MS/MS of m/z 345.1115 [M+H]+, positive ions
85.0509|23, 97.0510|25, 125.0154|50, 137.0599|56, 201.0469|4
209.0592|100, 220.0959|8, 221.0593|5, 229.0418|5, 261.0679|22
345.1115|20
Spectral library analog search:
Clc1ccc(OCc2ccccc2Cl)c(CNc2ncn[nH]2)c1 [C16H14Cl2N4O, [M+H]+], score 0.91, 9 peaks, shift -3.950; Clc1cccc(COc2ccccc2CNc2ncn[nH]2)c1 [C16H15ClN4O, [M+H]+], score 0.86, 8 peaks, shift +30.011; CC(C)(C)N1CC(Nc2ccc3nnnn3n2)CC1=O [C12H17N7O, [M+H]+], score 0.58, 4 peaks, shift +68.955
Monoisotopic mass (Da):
344.1040
What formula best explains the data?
C17H17ClN4O2
Formula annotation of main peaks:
261.0679 C15H14ClO2+, 229.0418 C14H10ClO+, 221.0593 C15H9O2+, 220.0959 C10H12N4O2+, 137.0599 C8H9O2+, 125.0154 C7H6Cl+, 97.0510 C3H5N4+, 85.0509 C2H5N4+
The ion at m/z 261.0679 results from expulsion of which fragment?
C2H4N4
Top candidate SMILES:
COc1cccc(CNc2ncn[nH]2)c1OCc1ccc(Cl)cc1
Instrument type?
Orbitrap ID-X
Energy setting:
NCE 20
